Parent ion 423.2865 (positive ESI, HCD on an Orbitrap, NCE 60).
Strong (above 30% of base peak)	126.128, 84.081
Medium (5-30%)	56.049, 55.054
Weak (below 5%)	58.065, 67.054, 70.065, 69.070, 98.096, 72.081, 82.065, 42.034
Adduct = [M+H]+
Formula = C24H34N6O
Smiles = CC(C)N1CCC(N2CCCN(c3cccc(C(=O)Nc4ccncc4)n3)CC2)CC1
